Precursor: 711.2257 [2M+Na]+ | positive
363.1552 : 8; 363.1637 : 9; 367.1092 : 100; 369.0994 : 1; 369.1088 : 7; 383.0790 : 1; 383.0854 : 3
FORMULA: C18H20N2O3S
INSTRUMENT: Bruker timsTOF Pro 2
COLLISION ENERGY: 20/40/60 eV combined
CCS: 257.9
